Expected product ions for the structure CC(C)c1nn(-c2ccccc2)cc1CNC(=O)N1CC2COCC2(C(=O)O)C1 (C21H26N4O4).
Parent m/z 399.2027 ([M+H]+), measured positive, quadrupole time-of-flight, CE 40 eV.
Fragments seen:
138.055 (27, C7H8NO2+), 145.077 (58, C9H9N2+), 157.077 (105, C10H9N2+), 184.061 (68, C8H10NO4+), 187.123 (373, C12H15N2+), 199.123 (627, C13H15N2+), 200.083 (179, C11H10N3O+), 242.129 (999, C14H16N3O+)
CCS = 199.2
